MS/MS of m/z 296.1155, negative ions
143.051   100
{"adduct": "[M-H]-", "formula": "C15H15N5O2", "fragments": "143.051 C10H7O-", "groups": "amide, benzene ring", "smiles": "O=C(Cn1cnnn1)NCCOc1cccc2ccccc12", "name": "N-[2-(naphthalen-1-yloxy)ethyl]-2-(1H-1,2,3,4-tetrazol-1-yl)acetamide", "instrument": "Bruker timsTOF Pro 2", "collision_energy": "40 eV", "ccs": "184.0"}
